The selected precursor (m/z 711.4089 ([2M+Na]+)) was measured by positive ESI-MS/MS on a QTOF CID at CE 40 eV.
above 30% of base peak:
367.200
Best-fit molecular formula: C20H28N2O3
